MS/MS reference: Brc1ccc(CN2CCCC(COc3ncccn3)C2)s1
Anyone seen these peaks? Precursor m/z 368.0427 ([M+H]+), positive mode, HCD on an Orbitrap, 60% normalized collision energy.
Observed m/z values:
96.0025 11 C5H4S+
98.0961 11 C6H12N+
174.9212 100 C5H4BrS+
